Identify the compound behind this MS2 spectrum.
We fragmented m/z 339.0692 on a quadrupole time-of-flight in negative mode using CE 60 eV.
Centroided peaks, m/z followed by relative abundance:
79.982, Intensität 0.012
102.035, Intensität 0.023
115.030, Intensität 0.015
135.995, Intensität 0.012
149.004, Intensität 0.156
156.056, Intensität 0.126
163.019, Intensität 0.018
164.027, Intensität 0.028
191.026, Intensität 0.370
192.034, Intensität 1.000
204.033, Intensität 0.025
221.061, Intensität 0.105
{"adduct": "[M-H]-", "formula": "C14H17ClN4O2S", "smiles": "C=CCCS(=O)(=O)NCCc1nc(-c2ccc(Cl)cc2)n[nH]1"}
